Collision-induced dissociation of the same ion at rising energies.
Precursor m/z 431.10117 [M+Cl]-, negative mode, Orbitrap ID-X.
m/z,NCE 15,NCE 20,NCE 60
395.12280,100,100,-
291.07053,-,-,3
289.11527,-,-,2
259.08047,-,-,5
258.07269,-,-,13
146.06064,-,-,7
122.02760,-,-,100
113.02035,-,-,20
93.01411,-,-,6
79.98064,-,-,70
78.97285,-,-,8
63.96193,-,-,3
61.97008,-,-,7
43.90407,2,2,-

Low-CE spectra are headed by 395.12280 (C19H21F2N2O3S-); high-CE spectra are headed by 122.02760 (C3H8NO2S-).
Exercise: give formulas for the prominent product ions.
395.12280 C19H21F2N2O3S-; 122.02760 C3H8NO2S-; 113.02035 C6H3F2-; 79.98064 H2NO2S-
Formula:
C19H22F2N2O3S
To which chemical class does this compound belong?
Benzene and substituted derivatives / Anilides
Tentative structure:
CC(CNS(=O)(=O)C(C)C)c1ccc(NC(=O)c2cc(F)cc(F)c2)cc1
